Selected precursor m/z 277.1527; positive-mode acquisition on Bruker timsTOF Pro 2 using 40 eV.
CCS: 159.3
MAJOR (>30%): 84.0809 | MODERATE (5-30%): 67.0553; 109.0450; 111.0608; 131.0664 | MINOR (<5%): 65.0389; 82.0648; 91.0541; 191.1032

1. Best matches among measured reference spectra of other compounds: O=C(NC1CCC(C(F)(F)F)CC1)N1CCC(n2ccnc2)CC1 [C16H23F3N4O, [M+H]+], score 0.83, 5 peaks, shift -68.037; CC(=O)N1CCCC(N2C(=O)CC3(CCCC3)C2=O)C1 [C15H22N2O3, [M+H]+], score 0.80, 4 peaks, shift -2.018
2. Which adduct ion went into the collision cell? [M+H-H2O]+
3. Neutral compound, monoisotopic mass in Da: 294.1555
4. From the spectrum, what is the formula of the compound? C13H21F3N2O2
5. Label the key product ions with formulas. 131.0664 C7H9F2+, 111.0608 C7H8F+, 109.0450 C7H6F+, 84.0809 C5H10N+, 67.0553 C5H7+, 65.0389 C5H5+
6. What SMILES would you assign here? CC1(O)CC(NC(=O)NC(C2CCCC2)C(F)(F)F)C1
